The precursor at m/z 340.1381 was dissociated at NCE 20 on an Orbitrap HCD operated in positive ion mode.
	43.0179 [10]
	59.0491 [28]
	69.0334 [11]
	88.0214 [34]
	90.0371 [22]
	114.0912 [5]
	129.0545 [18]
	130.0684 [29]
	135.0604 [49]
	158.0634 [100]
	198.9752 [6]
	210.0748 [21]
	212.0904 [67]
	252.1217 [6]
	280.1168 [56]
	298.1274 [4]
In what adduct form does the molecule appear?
[M+H]+
Monoisotopic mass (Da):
339.1304
MolecularFormula:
C17H22FNO3S
Determine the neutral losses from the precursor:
C2H4O2 (acetic acid) to 280.1168
Rings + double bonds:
7
Any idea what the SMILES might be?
CC(=O)OC(C)(C)C(=O)N1CCSC(c2ccccc2F)CC1
